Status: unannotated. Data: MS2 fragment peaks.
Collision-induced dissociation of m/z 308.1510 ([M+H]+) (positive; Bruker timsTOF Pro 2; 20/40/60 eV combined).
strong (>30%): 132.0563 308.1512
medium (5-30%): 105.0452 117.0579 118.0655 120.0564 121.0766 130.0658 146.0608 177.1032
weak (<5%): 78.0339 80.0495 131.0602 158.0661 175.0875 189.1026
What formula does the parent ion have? C17H18N5O+
Fragment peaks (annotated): 177.1032 C10H13N2O+; 132.0563 C7H6N3+; 118.0655 C8H8N+
Proposed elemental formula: C17H17N5O
What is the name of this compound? 4-({[(2R,3S)-1-methyl-5-oxo-2-(pyridin-3-yl)pyrrolidin-3-yl]methyl}amino)pyridine-3-carbonitrile
Compound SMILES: CN1C(=O)CC(CNc2ccncc2C#N)C1c1cccnc1
